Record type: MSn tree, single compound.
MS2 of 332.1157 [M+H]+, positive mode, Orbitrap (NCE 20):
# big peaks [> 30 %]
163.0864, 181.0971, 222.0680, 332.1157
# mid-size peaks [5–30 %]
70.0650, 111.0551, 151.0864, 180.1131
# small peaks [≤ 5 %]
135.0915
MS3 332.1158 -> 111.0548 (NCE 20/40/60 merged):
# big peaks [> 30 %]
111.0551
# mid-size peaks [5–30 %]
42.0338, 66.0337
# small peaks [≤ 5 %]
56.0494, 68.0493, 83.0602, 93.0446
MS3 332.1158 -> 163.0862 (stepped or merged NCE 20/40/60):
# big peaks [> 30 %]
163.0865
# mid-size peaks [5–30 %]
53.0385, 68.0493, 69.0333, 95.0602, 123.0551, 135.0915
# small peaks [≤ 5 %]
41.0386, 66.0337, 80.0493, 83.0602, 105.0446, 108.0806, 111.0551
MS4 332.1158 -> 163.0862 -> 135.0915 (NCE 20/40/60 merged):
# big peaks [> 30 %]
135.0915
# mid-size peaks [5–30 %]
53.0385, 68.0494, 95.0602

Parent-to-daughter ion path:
C17H19ClN3O2+ -(C12H12ClNO)-> C5H7N2O+
C17H19ClN3O2+ -(C8H8ClNO)-> C9H11N2O+ -(CO)-> C8H11N2+
- Elemental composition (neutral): C17H18ClN3O2
- Elucidated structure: Cc1ccc(=O)n(CC2CN(C(=O)Cc3ccc(Cl)cc3)C2)n1
